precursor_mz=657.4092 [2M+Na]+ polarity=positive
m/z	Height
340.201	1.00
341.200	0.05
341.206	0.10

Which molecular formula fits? C18H27N3O2. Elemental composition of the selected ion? C36H54N6NaO4+. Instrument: Bruker timsTOF Pro 2. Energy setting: 60 eV. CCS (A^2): 267.8.
